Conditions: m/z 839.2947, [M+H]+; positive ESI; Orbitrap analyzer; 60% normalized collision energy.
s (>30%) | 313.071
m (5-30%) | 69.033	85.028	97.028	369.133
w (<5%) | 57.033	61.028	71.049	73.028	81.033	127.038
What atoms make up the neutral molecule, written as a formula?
C39H50O20
Formula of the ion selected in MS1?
C39H51O20+
Q: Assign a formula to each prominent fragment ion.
369.133 C21H21O6+; 97.028 C5H5O2+; 85.028 C4H5O2+; 81.033 C5H5O+; 69.033 C4H5O+
What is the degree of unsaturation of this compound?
15
Into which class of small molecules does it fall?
Phenylpropanoids and polyketides / Flavonoids
Compound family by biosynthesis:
Shikimates and Phenylpropanoids / Flavonoids
Candidate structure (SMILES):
COc1ccc(-c2oc3c(CC=C(C)C)c(OC4OC(CO)C(O)C(O)C4O)cc(O)c3c(=O)c2OC2OC(C)C(O)C(OC3OC(CO)C(O)C(O)C3O)C2O)cc1
What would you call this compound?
Epimedin A1
Organism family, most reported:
Berberidaceae
